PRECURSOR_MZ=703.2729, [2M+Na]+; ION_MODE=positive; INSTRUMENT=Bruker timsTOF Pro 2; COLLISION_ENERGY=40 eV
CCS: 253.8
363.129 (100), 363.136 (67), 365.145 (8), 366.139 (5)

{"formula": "C19H20N2O4", "rdbe": "11"}
